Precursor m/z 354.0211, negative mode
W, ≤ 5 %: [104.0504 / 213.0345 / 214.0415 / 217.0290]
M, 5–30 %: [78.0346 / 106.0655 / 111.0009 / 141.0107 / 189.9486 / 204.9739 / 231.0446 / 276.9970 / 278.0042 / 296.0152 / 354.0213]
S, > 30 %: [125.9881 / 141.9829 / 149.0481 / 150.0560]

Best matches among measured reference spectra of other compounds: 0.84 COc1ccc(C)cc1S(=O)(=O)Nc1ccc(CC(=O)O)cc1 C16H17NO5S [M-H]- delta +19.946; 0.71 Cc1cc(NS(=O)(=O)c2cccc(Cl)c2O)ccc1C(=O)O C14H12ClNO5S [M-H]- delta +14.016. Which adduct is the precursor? [M-H]-. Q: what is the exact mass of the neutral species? 355.0281. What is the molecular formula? C15H14ClNO5S. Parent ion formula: C15H13ClNO5S-. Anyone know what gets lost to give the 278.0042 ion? C2H4O3. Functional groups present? carboxylic acid; methoxy; aniline nitrogen; sulfonamide; benzene ring; aryl chloride. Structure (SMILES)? COc1ccc(Cl)cc1S(=O)(=O)Nc1ccc(CC(=O)O)cc1. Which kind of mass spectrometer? Bruker timsTOF Pro 2. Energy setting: 40 eV. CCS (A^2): 176.9.
